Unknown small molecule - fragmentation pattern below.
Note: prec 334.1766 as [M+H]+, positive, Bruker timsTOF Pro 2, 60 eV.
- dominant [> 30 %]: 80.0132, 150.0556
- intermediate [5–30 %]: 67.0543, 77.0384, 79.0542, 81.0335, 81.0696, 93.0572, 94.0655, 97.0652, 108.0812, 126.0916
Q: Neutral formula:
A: C17H23N3O4
Q: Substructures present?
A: amide; pyrrolidine
Q: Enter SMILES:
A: CNC(=O)C12CCOCC1CN(C(=O)c1onc3c1CCCC3)C2
